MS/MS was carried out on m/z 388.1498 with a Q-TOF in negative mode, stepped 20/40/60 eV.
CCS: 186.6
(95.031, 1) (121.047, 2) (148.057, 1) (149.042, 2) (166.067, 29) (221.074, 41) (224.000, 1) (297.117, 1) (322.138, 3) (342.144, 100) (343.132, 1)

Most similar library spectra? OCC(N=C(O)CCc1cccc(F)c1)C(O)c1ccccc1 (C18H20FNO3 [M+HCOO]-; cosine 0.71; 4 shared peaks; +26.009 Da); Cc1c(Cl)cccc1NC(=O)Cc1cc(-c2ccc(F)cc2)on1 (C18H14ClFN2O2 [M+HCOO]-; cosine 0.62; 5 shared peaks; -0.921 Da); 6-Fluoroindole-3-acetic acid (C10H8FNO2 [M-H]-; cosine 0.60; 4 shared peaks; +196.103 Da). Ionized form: [M+HCOO]-. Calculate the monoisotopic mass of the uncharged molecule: 343.1508. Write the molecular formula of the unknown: C16H20F3N3O2. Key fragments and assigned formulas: 342.144 C16H19F3N3O2-; 221.074 C11H10FN2O2-; 166.067 C9H9FNO-. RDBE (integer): 7. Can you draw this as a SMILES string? NC(=O)C(CNC(=O)N1CCC(F)(F)CC1)Cc1ccc(F)cc1.
